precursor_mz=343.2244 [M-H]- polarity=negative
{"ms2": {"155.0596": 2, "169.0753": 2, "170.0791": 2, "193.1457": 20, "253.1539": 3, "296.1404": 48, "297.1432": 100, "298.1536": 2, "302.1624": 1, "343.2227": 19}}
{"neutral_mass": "344.2325", "formula": "C18H28N6O", "fragments": "193.1457 C10H17N4-", "rdbe": "8", "smiles": "C(C)(C)c1nc(C2CCCCN2C(=O)Cc2c(C)nn(C)c2C)n[nH]1", "instrument": "Bruker timsTOF Pro 2", "collision_energy": "20 eV", "ccs": "193.8"}
